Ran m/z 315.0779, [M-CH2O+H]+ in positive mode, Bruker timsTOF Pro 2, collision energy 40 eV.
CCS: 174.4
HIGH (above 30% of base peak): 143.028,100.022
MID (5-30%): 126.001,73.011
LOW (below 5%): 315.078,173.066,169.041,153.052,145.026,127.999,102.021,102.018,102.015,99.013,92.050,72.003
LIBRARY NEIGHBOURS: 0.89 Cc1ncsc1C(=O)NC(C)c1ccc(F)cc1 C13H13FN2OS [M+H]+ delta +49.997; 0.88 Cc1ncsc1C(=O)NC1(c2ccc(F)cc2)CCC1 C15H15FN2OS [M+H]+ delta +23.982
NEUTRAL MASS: 344.0806
CANDIDATE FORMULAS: C11H21ClN2O6S (+0.9 ppm), C10H13FN8O3S (-1.0 ppm), C15H15F3N2O2S (+1.6 ppm), C13H17F4O4P (+3.3 ppm), C13H23ClFO3PS (+9.8 ppm); 110 CHNOPSFCl formulas within 10 ppm
FORMULA: C15H15F3N2O2S
NAME: N-{2-methoxy-1-[3-(trifluoromethyl)phenyl]ethyl}-4-methyl-1,3-thiazole-5-carboxamide
SMILES: C(OC)C(NC(=O)c1scnc1C)c1cccc(C(F)(F)F)c1
